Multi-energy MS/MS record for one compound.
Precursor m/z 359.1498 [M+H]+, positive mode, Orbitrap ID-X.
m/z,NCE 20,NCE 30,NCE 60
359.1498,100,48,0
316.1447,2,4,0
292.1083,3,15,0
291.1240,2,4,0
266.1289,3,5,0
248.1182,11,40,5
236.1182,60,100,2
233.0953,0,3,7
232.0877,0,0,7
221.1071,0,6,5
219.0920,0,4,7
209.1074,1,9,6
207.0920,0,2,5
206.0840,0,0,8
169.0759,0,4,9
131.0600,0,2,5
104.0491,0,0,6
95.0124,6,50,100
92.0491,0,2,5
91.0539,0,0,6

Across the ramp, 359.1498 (C21H19N4O2+) is the base peak at the low end and 95.0124 (C5H3O2+) at the high end.
Main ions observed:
292.1083 C17H14N3O2+; 248.1182 C16H14N3+; 236.1182 C15H14N3+; 95.0124 C5H3O2+
Molecular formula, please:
C21H18N4O2
Annotated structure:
Cc1ccccc1-n1nc2c(c1-n1cccc1)CN(C(=O)c1ccco1)C2
